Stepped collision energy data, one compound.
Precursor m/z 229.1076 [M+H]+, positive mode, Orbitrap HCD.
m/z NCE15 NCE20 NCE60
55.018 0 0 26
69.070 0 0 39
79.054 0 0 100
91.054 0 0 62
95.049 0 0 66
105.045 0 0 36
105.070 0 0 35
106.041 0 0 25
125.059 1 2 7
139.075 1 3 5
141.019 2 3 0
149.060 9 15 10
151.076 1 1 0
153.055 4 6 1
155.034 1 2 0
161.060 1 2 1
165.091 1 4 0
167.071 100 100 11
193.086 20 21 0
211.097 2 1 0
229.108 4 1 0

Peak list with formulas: 193.086 C11H13O3+, 167.071 C9H11O3+, 149.060 C9H9O2+, 106.041 C7H6O+, 95.049 C6H7O+, 55.018 C3H3O+
Candidate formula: C11H16O5
What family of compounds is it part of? Organoheterocyclic compounds > Pyrans > Pyranones and derivatives
NP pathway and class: Polyketides > Cyclic polyketides
Chemical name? (7S,8R)-(-)-Chlamydospordiol
Can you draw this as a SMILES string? COc1cc(=O)oc(C(C)C(C)O)c1CO
Most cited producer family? Nectriaceae
